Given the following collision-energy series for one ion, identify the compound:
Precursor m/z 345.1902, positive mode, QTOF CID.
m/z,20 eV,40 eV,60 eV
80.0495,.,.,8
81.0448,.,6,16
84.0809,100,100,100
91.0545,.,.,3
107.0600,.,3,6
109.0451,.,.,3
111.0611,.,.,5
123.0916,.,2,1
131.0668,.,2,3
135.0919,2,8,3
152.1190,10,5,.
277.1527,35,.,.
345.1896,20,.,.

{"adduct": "[M+H]+", "fragments": "277.1527 C13H20F3N2O+; 84.0809 C5H10N+; 81.0448 C4H5N2+", "formula": "C16H23F3N4O", "smiles": "O=C(NC1CCC(C(F)(F)F)CC1)N1CCCCC1c1cn[nH]c1"}
